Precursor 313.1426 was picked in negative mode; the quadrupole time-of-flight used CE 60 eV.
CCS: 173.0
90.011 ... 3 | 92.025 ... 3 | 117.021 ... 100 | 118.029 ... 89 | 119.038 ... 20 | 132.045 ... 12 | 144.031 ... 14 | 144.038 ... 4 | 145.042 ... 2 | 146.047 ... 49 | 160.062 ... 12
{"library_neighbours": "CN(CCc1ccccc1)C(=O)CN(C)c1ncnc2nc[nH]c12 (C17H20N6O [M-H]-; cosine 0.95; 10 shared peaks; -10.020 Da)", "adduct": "[M-H]-", "formula": "C15H18N6O2", "smiles": "Cc1occc1CN(C)C(=O)CN(C)c1ncnc2nc[nH]c12", "name": "N-methyl-2-[methyl(7H-purin-6-yl)amino]-N-[(2-methylfuran-3-yl)methyl]acetamide"}
